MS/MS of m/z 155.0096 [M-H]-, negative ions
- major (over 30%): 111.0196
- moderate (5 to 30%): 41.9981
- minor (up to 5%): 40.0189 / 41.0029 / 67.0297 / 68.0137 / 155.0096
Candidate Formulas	C3H6F2N2OS (-0.1 ppm), C5H4N2O4 (-1.5 ppm), C5H10ClFS (-4.5 ppm)
Formula	C5H4N2O4
Neutral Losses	CO2 (carbon dioxide) to 111.0196
Np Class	Alkaloids > Pseudoalkaloids
Smiles	OC(=O)c1cc(=O)[nH]c(=O)[nH]1
Name	Orotate
Instrument	Orbitrap ID-X
Collision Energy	stepped or merged NCE 15/20/60
